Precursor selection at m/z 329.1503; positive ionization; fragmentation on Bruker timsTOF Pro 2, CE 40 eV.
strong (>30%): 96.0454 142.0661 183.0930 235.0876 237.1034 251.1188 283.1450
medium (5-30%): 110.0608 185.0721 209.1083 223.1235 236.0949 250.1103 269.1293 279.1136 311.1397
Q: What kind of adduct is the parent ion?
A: [M+H]+
Q: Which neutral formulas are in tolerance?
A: C18H20N2O4 (+2.2 ppm), C21H19F3 (-2.6 ppm), C16H17FN6O (-5.4 ppm), C13H26F2N2OS2 (-7.4 ppm), C13H18F2N6O2 (-8.9 ppm); 50 CHNOPSFCl formulas within 10 ppm
Q: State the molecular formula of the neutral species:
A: C18H20N2O4
Q: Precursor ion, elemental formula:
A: C18H21N2O4+
Q: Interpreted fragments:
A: 311.1397 C18H19N2O3+, 283.1450 C17H19N2O2+, 279.1136 C17H15N2O2+, 251.1188 C16H15N2O+, 237.1034 C15H13N2O+, 235.0876 C15H11N2O+, 209.1083 C14H13N2+, 183.0930 C12H11N2+
Q: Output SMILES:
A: COCc1cccc(C=Cc2nc(C)c(CCC(=O)O)c(=O)[nH]2)c1
Q: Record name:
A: 3-(2-{2-[3-(methoxymethyl)phenyl]ethenyl}-4-methyl-6-oxo-1,6-dihydropyrimidin-5-yl)propanoic acid
